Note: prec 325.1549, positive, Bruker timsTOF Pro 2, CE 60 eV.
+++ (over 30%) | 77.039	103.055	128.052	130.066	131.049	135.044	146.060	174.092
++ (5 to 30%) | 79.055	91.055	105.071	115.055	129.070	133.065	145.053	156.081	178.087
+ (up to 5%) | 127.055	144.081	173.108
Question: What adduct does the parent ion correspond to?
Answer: [M+H]+
Question: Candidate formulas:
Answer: C19H20N2O3 (+0.7 ppm), C10H25N6O2PS (-6.5 ppm), C12H25N2O6P (+8.0 ppm); 44 CHNOPSFCl formulas within 10 ppm
Question: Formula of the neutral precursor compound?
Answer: C19H20N2O3
Question: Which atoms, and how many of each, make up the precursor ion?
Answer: C19H21N2O3+
Question: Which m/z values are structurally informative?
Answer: 77.039 = phenyl
Question: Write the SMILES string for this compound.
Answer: O=C(NCCN1CCc2ccccc2C1=O)c1occ2c1CCC2
